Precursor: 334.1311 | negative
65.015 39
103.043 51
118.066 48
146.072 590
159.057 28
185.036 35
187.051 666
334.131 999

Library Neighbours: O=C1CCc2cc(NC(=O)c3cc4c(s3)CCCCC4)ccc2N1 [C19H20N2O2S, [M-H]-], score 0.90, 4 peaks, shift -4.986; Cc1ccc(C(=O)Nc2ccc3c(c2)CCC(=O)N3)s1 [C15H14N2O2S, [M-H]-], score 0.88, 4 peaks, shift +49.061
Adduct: [M-H]-
Candidate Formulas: C18H17N5O2 (+0.5 ppm), C11H22F4N3O2P (-0.6 ppm), C10H18F5N5O2 (+0.9 ppm); 48 CHNOPSFCl formulas within 10 ppm
Formula: C18H17N5O2
Precursor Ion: C18H16N5O2-
Smiles: Cc1nc2ccnn2c(C)c1C(=O)Nc1ccc2c(c1)CCC(=O)N2
Instrument: Bruker timsTOF Pro 2
Collision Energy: stepped 20/40/60 eV
Ccs: 186.1
